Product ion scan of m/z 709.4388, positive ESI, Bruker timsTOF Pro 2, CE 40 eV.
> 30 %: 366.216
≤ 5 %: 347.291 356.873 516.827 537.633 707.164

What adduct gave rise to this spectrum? [2M+Na]+
Predicted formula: C20H29N3O2
